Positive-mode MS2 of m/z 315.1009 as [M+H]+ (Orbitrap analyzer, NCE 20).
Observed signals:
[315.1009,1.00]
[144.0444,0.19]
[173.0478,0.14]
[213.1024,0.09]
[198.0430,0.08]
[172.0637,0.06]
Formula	C16H15ClN4O
Smiles	O=C(c1cc2ccccc2[nH]1)N1CC(Cn2cc(Cl)cn2)C1
Name	2-{3-[(4-chloro-1H-pyrazol-1-yl)methyl]azetidine-1-carbonyl}-1H-indole
